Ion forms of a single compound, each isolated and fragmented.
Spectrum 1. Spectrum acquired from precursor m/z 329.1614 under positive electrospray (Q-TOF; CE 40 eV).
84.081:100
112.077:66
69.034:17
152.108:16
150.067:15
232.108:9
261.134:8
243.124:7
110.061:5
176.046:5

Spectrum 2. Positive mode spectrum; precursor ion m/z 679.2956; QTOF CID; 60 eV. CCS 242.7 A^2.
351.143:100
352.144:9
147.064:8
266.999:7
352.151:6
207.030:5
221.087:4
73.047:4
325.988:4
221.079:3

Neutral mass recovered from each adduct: 328.1541 from 329.1614 as [M+H]+, 328.1532 from 679.2956 as [2M+Na]+.
Elemental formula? C17H20N4O3
Which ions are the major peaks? from the [2M+Na]+ precursor, 351.143 C17H20N4NaO3+, 221.079 C11H10N4Na+
Candidate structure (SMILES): Cc1noc2ncc(NC(=O)C3CCCN(C(=O)C4CC4)C3)cc12
